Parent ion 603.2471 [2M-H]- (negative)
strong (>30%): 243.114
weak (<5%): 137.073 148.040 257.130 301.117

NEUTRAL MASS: 302.1267
FORMULA: C16H18N2O4
NAME: 2-(3-{[(1,5-dimethyl-1H-pyrrol-2-yl)formamido]methyl}phenoxy)acetic acid
SMILES: Cc1ccc(C(=O)NCc2cccc(OCC(=O)O)c2)n1C
INSTRUMENT: Bruker timsTOF Pro 2
COLLISION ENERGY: 60 eV
CCS: 234.8
